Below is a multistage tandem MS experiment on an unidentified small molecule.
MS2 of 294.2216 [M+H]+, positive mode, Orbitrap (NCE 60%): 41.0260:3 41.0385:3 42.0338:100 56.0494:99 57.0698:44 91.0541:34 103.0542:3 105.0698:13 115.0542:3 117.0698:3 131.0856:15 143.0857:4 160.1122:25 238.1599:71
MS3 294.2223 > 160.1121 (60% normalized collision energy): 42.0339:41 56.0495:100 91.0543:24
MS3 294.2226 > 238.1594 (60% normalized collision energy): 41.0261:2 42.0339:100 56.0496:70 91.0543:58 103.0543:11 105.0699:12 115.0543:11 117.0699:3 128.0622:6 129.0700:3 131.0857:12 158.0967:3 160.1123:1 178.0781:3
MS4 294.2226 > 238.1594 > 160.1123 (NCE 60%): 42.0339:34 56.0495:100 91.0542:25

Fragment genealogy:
C21H28N+ -(C10H14)-> C11H14N+
C21H28N+ -(C4H8)-> C17H20N+ -(C6H6)-> C11H14N+
Molecular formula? C21H27N. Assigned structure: CC(C)(C)N1CCC(c2ccccc2)(c2ccccc2)CC1. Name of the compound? Budipine.
